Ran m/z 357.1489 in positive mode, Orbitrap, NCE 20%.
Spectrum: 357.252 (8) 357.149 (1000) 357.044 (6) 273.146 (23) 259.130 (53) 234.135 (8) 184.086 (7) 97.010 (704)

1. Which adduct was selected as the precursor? [M+H]+
2. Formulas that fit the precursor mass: C17H20N6OS (-0.9 ppm), C22H22F2S (+1.7 ppm), C16H24F4O2S (-4.7 ppm), C19H29ClS2 (+4.8 ppm); 42 CHNOPSFCl formulas within 5 ppm
3. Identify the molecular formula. C17H20N6OS
4. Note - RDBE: 11
5. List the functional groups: amide; piperidine; thiophene; pyrazole; pyrimidine
6. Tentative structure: Cn1ncc2c(N3CCCCC3)nc(C(=O)NCc3cccs3)nc21
